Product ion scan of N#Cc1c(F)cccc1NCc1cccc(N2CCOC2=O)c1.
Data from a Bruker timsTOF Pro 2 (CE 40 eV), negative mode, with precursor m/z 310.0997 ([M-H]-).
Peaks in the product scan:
120.026,100% / 86.026,93% / 135.037,59% / 147.037,57% / 114.023,41% / 162.056,33% / 127.031,19% / 100.019,8% / 113.017,6% / 118.066,3% / 100.022,3% / 310.102,3% / 113.013,2%
